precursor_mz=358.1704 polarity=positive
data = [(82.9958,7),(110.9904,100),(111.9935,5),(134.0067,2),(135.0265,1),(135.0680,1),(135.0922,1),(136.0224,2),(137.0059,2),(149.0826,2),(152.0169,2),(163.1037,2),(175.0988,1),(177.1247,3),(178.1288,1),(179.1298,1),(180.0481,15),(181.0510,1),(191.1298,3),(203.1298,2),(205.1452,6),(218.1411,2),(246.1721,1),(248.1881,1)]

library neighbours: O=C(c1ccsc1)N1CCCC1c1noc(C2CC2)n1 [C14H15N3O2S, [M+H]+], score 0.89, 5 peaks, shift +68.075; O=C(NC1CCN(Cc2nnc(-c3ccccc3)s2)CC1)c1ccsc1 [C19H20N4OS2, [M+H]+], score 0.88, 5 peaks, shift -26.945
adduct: [M+H]+
formula: C18H23N5OS
smiles: O=C(c1ccsc1)N1CCN(c2cc(N3CCCCC3)ncn2)CC1
instrument: Bruker timsTOF Pro 2
collision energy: 60 eV
ccs: 192.5
